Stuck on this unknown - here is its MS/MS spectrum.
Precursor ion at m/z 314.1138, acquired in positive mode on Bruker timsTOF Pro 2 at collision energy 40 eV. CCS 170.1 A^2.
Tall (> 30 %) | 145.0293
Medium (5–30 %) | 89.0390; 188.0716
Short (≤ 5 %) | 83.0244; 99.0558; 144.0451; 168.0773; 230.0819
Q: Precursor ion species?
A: [M+H]+
Q: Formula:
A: C16H15N3O4
Q: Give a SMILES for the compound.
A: Cc1nnc(C2CN(C(=O)c3cc4ccccc4o3)CCO2)o1
